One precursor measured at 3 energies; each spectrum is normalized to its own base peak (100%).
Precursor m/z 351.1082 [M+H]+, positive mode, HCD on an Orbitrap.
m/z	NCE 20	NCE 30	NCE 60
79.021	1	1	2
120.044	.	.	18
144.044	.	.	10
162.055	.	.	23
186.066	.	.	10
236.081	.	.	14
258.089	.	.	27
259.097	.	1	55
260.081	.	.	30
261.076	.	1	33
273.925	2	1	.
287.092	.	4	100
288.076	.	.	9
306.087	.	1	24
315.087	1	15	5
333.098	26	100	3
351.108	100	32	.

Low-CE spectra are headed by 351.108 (C18H15N4O4+); high-CE spectra are headed by 287.092 (C17H11N4O+).
fragments	333.098 C18H13N4O3+, 315.087 C18H11N4O2+, 287.092 C17H11N4O+, 259.097 C16H11N4+, 120.044 C7H6NO+
formula	C18H14N4O4
class	Benzoic acids and derivatives
smiles	O=C(O)c1cccc(Nc2nccc(Nc3ccccc3C(=O)O)n2)c1
name	Bisanilinopyrimidine, 3q
